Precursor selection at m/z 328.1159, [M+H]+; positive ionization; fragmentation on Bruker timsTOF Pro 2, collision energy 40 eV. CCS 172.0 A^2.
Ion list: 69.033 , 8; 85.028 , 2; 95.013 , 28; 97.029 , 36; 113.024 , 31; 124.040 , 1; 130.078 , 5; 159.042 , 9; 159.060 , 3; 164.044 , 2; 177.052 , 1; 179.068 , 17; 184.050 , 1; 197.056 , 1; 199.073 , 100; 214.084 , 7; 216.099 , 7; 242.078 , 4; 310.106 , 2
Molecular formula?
C16H16F3NO3
Annotated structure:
O=C(O)C1(C(=O)N2CCC(c3cccc(C(F)(F)F)c3)C2)CC1
